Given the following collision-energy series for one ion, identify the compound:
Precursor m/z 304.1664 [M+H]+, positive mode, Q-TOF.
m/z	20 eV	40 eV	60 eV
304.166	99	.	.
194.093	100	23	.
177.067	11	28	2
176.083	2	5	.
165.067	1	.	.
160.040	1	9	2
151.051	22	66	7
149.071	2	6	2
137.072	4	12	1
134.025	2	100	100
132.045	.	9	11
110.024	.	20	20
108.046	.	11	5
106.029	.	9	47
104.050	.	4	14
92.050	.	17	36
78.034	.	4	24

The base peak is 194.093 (C9H12N3O2+) when the collision energy is low and 134.025 (C7H4NO2+) when it is high.
1. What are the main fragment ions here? 194.093 C9H12N3O2+, 177.067 C9H9N2O2+, 151.051 C7H7N2O2+, 137.072 C7H9N2O+, 134.025 C7H4NO2+, 132.045 C8H6NO+, 110.024 C5H4NO2+, 108.046 C6H6NO+
2. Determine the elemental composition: C16H21N3O3
3. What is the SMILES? CC1(CCC(=O)N2CC3CC2C3c2ocnc2C(N)=O)CC1
